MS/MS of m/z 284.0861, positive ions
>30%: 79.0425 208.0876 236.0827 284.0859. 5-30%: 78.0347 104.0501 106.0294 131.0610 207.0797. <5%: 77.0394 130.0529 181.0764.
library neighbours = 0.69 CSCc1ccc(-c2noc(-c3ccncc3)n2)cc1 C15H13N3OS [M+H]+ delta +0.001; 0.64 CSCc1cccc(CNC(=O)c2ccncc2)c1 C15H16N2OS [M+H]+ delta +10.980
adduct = [M+H]+
neutral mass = 283.0779
candidate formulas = C15H13N3OS (+3.1 ppm), C14H15ClFNO2 (+4.6 ppm), C17H11F2NO (-7.2 ppm), C8H10FN9S (+8.6 ppm); 33 CHNOPSFCl formulas within 10 ppm
formula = C15H13N3OS
precursor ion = C15H14N3OS+
neutral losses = CH4S (methanethiol) to 236.0827
smiles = CSCc1cccc(-c2noc(-c3ccncc3)n2)c1
instrument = Bruker timsTOF Pro 2
collision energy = stepped 20/40/60 eV
